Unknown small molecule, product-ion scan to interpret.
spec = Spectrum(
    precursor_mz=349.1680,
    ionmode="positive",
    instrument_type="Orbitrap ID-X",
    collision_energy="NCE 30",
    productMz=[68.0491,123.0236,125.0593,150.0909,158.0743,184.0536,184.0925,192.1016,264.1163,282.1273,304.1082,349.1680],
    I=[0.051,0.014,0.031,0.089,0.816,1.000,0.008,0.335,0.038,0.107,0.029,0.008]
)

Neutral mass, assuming [M+H]+: 349.1680 - 1.0073 = 348.1607 Da.
Filtering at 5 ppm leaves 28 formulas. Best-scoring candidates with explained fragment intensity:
C14H22F2N4O4 -0.5 ppm, 99%
C15H26FN2O4P -2.0 ppm, 99%
C17H24N4O2S -3.7 ppm, 99%
Tie-break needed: C17H24N4O2S = C14H22F2N4O4 on fragment coverage. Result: C17H24N4O2S (-3.7 ppm, RDBE 8).
Interpreting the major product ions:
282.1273 C13H20N3O2S+, loss of C4H5N
264.1163 C13H18N3OS+, loss of C4H7NO
192.1016 C11H14NO2+, loss of C6H11N3S
184.0536 C7H10N3OS+, loss of C10H15NO
158.0743 C6H12N3S+, loss of C11H13NO2
150.0909 C9H12NO+, loss of C8H13N3OS
125.0593 C7H9O2+, loss of C10H16N4S
68.0491 C4H6N+, loss of C13H19N3O2S
These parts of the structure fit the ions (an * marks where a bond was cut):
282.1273 *C1(CC(=O)Nc2nnc(CC(C)C)s2)CCOCC1
192.1016 *C(=O)CC1(n2cccc2)CCOCC1
184.0536 *C(=O)Nc1nnc(CC(C)C)s1
158.0743 *Nc1nnc(CC(C)C)s1
Matched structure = EiM08-38804, C17H24N4O2S, CC(C)Cc1nnc(NC(=O)CC2(n3cccc3)CCOCC2)s1
